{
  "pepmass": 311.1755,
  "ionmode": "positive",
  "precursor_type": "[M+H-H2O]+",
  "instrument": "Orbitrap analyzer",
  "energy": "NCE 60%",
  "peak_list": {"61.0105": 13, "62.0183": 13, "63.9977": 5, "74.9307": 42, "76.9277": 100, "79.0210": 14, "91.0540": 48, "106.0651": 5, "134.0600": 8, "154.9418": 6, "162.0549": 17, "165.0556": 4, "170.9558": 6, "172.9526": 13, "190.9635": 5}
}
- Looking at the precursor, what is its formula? C19H23N2O2+
- Top-ranked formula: C19H24N2O3
- Inferred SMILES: CC(CCc1ccccc1)NCC(O)c1ccc(O)c(C(N)=O)c1
- Compound: labetalol
